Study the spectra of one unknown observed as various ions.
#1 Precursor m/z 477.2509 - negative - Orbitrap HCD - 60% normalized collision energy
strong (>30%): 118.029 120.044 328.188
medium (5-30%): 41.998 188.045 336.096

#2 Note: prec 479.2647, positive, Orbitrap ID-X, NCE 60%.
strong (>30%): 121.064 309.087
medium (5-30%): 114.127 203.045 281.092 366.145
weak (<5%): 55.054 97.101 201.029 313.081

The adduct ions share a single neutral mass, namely 478.2582 from 477.2509 as [M-H]-; 478.2574 from 479.2647 as [M+H]+.
Formula: C27H34N4O4
Fragments: from the [M+H]+ precursor, 366.145 C20H20N3O4+, 309.087 C17H13N2O4+, 281.092 C16H13N2O3+, 203.045 C10H7N2O3+, 121.064 C8H9O+
Smiles: c1c(C(=O)NCCCN2CCCCC2CC)ccc2c(=O)n(Cc3ccc(OC)cc3)c(=O)[nH]c12
Name: N-(3-(2-ethylpiperidin-1-yl)propyl)-3-(4-methoxybenzyl)-2,4-dioxo-1,2,3,4-tetrahydroquinazoline-7-carboxamide
